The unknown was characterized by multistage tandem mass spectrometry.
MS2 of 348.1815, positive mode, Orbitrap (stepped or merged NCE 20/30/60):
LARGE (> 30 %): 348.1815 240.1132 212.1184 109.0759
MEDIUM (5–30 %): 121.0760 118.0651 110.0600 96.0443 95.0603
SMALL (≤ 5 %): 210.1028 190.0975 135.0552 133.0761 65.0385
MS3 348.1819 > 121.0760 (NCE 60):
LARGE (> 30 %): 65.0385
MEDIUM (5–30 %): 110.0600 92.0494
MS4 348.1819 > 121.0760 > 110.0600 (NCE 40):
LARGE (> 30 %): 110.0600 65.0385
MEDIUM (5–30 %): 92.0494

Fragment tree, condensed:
C20H22N5O+ -(C13H13N3O)-> C7H9N2+
{"adduct": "[M+H]+", "formula": "C20H21N5O", "smiles": "Cc1cccc(-c2nnc3n2CC(C(=O)Nc2cc(C)ccn2)CC3)c1"}
